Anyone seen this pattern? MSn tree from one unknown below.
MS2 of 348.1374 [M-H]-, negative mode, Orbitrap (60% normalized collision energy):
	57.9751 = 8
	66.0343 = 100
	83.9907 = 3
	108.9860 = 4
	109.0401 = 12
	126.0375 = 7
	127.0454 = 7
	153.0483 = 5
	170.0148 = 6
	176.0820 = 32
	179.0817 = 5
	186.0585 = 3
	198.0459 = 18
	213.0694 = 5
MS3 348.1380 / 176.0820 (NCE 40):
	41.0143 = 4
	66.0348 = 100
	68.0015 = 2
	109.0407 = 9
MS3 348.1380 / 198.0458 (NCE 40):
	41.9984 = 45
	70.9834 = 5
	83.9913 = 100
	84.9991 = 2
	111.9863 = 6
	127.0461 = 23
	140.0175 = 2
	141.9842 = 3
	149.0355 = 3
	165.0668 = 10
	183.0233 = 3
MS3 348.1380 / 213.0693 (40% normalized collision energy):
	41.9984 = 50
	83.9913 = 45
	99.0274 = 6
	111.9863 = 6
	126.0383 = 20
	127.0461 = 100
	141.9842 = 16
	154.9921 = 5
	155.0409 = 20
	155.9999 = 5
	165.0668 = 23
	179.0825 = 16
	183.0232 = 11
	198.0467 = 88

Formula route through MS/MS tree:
C17H22N3O3S-, minus C9H12NO gives C8H10N2O2S-
C17H22N3O3S-, minus C8H9NO gives C9H13N2O2S-
formula	C17H23N3O3S
smiles	COC(=O)c1nc(NC(=O)CCCn2cccc2)sc1CC(C)C
